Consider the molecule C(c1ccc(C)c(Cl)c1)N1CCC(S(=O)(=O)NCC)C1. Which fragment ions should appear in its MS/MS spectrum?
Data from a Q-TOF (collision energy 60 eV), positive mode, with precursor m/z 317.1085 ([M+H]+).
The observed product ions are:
(139.0315, 100)
(103.0544, 96)
(77.0386, 76)
(102.0466, 9)
Ion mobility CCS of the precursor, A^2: 173.8
